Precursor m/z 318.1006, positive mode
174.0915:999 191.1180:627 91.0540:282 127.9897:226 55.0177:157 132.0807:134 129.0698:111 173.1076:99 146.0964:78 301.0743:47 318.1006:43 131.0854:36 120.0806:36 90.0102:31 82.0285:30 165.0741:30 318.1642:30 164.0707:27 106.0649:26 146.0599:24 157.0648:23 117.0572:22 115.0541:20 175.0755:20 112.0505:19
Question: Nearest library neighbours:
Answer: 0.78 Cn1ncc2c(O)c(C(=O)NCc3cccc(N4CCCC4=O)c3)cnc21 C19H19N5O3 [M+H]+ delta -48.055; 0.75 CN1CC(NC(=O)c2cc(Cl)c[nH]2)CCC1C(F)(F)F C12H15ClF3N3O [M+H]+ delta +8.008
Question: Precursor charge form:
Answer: [M+H]+
Question: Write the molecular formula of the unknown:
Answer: C16H16ClN3O2
Question: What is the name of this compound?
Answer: rac-4-chloro-N-[(2R,3S)-6-oxo-2-phenylpiperidin-3-yl]-1H-pyrrole-2-carboxamide
Question: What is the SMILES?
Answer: O=C1CCC(NC(=O)c2cc(Cl)c[nH]2)C(c2ccccc2)N1
Question: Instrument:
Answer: Orbitrap ID-X
Question: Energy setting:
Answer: stepped or merged NCE 20/30/60
